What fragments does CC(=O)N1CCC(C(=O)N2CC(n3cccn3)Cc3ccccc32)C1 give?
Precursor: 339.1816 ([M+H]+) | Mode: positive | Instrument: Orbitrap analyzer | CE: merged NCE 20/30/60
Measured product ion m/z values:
dominant (above 30% of base peak):
70.0652	98.0601	132.0810	200.1183	339.1814
intermediate (5-30%):
55.0543	140.0706	271.1444
